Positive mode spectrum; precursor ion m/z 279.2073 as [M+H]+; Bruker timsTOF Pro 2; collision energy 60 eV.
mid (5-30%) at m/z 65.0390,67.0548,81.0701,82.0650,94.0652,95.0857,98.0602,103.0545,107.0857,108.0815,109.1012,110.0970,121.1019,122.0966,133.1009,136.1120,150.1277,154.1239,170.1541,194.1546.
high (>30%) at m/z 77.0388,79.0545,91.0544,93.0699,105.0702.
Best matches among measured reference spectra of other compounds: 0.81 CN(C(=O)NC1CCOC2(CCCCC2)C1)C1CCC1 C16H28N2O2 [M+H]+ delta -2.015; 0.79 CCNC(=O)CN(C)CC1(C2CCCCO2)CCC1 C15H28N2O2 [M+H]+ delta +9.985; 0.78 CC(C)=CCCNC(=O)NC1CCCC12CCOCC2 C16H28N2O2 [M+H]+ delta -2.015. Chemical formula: C16H26N2O2. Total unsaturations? 5. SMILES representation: CC(C)(C#N)CC(=O)N1CCC2(CCC(O)CC2)CC1. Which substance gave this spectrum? 4-{9-hydroxy-3-azaspiro[5.5]undecan-3-yl}-2,2-dimethyl-4-oxobutanenitrile.
